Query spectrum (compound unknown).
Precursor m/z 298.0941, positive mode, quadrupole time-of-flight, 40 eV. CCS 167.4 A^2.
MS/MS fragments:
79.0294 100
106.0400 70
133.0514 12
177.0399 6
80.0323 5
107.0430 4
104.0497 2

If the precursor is [M+H]+, then M = 298.0941 - 1.0073 = 297.0868 Da.
Only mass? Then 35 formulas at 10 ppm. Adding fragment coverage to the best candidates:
C11H12FN5O4 -1.7 ppm, 100%
C14H11N5O3 +2.1 ppm, 100%
C12H13F2N5S +2.9 ppm, 100%
Tie-break: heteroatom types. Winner C14H11N5O3 (+2.1 ppm, RDBE 12); runner-up C11H12FN5O4 needs more element kinds.
Top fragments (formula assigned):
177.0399 C7H5N4O2+, loss of C7H7NO
133.0514 C6H5N4+, loss of C8H7NO3
79.0294 C4H3N2+, loss of C10H9N3O3
Q: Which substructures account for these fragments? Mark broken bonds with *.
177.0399 *Cn1c(-c2cnccn2)noc1=O
79.0294 *c1cnccn1
Final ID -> c1cncc(-c2noc(=O)n2CC(=O)Nc2ccccc2)n1 | C14H11N5O3
